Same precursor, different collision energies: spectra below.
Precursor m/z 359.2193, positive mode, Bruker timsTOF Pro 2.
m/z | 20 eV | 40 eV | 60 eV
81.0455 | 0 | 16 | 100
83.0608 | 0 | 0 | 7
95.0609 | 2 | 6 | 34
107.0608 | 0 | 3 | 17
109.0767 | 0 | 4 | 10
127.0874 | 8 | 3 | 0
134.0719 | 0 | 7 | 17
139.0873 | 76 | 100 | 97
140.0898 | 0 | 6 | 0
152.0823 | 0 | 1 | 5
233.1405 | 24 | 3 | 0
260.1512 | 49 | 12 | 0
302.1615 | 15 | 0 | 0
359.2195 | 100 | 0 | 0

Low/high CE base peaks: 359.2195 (C18H27N6O2+) / 81.0455 (C4H5N2+).
1. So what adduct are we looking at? [M+H]+
2. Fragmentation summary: 302.1615 C15H20N5O2+; 260.1512 C13H18N5O+; 233.1405 C12H17N4O+; 139.0873 C7H11N2O+; 134.0719 C7H8N3+; 107.0608 C6H7N2+; 95.0609 C5H7N2+; 81.0455 C4H5N2+
3. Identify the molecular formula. C18H26N6O2
4. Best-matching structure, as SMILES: COCCn1cc(CNC2CC(=O)N(C3CC3)C2c2ccnn2C)cn1
